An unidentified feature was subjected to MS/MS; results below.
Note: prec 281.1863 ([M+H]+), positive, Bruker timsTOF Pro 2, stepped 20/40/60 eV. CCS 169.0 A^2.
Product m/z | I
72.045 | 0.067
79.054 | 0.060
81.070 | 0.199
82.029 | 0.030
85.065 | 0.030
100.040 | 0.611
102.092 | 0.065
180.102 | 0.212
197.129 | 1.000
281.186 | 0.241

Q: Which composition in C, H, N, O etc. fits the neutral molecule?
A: C15H24N2O3
Q: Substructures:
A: amide, imide
Q: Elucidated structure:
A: CCCCC(=O)NC1CCC(N2C(=O)CCC2=O)CC1
Q: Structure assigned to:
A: N-[4-(2,5-dioxopyrrolidin-1-yl)cyclohexyl]pentanamide
